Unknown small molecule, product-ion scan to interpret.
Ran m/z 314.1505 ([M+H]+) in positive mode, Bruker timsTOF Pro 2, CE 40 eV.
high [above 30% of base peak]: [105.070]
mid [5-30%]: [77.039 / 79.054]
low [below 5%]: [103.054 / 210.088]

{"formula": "C17H19N3O3", "smiles": "COC(=O)N1CCc2nn(Cc3ccc(C)cc3)c(=O)cc2C1", "name": "methyl 2-[(4-methylphenyl)methyl]-3-oxo-2H,3H,5H,6H,7H,8H-pyrido[4,3-c]pyridazine-6-carboxylate"}
